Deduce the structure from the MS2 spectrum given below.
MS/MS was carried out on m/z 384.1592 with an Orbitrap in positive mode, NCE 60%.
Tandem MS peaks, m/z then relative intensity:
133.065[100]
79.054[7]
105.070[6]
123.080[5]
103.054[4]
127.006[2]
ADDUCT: [M+H]+
NEUTRAL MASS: 383.1513
PRECURSOR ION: C20H23ClN5O+
FRAGMENTS: 133.065 C9H9O+; 105.070 C8H9+; 103.054 C8H7+; 79.054 C6H7+
FORMULA: C20H22ClN5O
RDBE: 12
GROUPS: amide, aniline nitrogen, benzene ring, pyridine, aryl chloride
SMILES: C1CN(c2nnc3ccc(Cl)cn23)CCCN1C(=O)c1ccc(CC)cc1
NAME: 1-{6-CHLORO-[1,2,4]TRIAZOLO[4,3-A]PYRIDIN-3-YL}-4-(4-ETHYLBENZOYL)-1,4-DIAZEPANE
